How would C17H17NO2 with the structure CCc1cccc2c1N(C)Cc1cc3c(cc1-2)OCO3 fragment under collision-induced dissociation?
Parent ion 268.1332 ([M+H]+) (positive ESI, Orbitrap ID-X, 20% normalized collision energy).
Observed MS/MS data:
210.1280 3
238.1230 21
239.0945 13
240.1023 13
252.1028 3
253.1101 7
268.1337 100
